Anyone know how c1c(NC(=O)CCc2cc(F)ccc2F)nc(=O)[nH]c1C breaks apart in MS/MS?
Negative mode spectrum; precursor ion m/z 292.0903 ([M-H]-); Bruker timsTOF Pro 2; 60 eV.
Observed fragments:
| m/z | rel. int. |
|---|---|
| 81.046 | 100 |
| 93.014 | 9 |
| 113.019 | 3 |
| 124.051 | 38 |
| 134.041 | 13 |
| 142.028 | 3 |
| 144.044 | 3 |
| 146.040 | 3 |
| 149.025 | 8 |
| 149.029 | 3 |
| 162.035 | 19 |
| 164.048 | 6 |
CCS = 169.2
